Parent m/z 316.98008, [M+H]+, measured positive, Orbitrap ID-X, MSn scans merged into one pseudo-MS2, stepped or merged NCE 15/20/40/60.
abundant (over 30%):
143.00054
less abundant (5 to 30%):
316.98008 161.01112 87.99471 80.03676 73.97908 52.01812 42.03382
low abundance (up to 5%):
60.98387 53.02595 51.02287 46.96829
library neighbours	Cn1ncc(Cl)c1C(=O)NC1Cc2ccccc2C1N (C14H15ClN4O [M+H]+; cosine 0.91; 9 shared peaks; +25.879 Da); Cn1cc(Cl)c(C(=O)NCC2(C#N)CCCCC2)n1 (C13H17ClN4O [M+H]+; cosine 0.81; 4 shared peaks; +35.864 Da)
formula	C10H10BrClN4O
fragments	143.00054 C5H4ClN2O+, 80.03676 C4H4N2+
smiles	Cc1nn(C(=O)c2nn(C)cc2Cl)c(C)c1Br
